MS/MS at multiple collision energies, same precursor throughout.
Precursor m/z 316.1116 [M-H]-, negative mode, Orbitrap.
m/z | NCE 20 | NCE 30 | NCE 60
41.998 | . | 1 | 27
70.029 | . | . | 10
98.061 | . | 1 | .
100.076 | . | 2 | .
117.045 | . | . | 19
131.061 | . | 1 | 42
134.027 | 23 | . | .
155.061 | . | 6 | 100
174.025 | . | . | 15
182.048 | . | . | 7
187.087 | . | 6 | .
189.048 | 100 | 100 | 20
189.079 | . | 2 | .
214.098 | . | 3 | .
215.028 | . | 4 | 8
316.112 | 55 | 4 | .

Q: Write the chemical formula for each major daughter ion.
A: 189.048 C10H9N2S-; 174.025 C9H6N2S-; 70.029 C3H4NO-; 41.998 CNO-
Q: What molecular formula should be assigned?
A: C16H19N3O2S
Q: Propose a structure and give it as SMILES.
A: c1cc(C)sc1-c1ncccc1NC(=O)N1CCCC1CO
